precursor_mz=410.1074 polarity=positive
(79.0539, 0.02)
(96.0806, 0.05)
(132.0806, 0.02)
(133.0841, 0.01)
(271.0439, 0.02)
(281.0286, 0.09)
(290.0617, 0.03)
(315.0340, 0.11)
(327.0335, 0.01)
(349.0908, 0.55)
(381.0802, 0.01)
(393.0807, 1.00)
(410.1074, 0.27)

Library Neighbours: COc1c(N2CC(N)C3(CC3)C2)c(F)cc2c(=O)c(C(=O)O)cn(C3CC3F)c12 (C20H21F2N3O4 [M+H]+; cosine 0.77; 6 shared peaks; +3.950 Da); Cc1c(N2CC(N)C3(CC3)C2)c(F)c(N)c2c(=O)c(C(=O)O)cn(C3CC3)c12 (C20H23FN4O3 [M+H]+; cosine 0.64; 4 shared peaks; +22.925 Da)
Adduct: [M+H]+
Neutral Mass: 409.1005
Formula: C19H18ClF2N3O3
Neutral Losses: H3N (ammonia) to 393.0807
Class: Quinolines and derivatives / Quinoline carboxylic acids
Smiles: N1(c2c(F)cc3c(=O)c(C(=O)O)cn(C4CC4F)c3c2Cl)CC(N)C2(CC2)C1
Name: Sitafloxacin
Instrument: Orbitrap ID-X
Collision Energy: 20% (normalized)
